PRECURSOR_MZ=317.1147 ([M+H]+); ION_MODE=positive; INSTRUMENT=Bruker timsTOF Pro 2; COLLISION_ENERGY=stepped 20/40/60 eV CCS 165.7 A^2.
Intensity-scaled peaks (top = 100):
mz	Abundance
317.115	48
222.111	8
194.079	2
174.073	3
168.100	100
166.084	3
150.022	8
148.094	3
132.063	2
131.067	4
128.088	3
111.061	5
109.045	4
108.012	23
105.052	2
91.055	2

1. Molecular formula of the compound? C11H19F3N2O3S
2. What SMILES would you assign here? CC1C(C(F)(F)F)CCCN1C(=O)CCNS(C)(=O)=O
